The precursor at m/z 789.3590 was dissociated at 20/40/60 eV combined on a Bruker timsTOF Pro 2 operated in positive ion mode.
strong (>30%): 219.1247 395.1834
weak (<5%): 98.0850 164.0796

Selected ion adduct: [2M+H]+
Q: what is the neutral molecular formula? C20H22N6O3
What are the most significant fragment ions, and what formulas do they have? 395.1834 C20H23N6O3+, 219.1247 C11H15N4O+, 98.0850 C5H10N2+
Common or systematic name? 2-(4-{[3-(4-methoxyphenyl)-1,2,4-oxadiazol-5-yl]methyl}piperazine-1-carbonyl)-5-methylpyrazine
Top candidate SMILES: COc1ccc(-c2noc(CN3CCN(C(=O)c4cnc(C)cn4)CC3)n2)cc1
